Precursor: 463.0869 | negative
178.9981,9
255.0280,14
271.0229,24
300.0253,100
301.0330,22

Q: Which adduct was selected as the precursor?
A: [M-H]-
Q: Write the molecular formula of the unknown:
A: C21H20O12
Q: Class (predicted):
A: Phenylpropanoids and polyketides > Flavonoids > Flavonoid glycosides
Q: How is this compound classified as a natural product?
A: Shikimates and Phenylpropanoids / Flavonoids / Flavonols
Q: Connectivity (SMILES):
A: o1c(-c2ccc(O)c(O)c2)c(OC2OC(CO)C(O)C(O)C2O)c(=O)c2c(O)cc(O)cc12
Q: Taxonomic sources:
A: Hypericum perforatum, Malus pumila, Malus domestica and 1007 more
Q: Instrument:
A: Orbitrap ID-X
Q: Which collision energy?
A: NCE 45%
